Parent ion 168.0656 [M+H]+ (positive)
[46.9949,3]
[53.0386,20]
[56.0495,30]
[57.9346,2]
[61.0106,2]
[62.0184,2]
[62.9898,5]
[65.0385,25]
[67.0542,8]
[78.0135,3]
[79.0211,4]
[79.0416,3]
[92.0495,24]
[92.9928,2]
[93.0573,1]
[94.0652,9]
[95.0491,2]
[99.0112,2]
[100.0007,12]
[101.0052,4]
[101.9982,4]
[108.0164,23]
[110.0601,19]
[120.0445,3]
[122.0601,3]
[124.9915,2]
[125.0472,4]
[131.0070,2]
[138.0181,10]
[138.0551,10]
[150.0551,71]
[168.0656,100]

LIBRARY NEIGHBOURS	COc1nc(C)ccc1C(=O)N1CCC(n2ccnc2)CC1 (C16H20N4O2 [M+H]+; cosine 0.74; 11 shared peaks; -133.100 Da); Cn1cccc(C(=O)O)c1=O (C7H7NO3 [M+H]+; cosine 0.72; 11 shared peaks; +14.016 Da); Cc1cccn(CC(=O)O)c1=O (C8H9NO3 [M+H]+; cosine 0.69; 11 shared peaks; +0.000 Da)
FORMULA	C8H9NO3
FRAGMENTS	150.0551 C8H8NO2+, 110.0601 C6H8NO+, 92.0495 C6H6N+
NEUTRAL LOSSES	H2O (water) to 150.0551
SMILES	Cc1ccc(C(=O)O)c(=O)n1C
INSTRUMENT	Orbitrap ID-X
COLLISION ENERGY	stepped or merged NCE 20/45/60
